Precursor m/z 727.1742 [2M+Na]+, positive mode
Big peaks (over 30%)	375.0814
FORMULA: C16H20N2O3S2
PRECURSOR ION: C32H40N4NaO6S4+
RDBE: 8
INSTRUMENT: Bruker timsTOF Pro 2
COLLISION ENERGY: 20 eV
CCS: 257.3
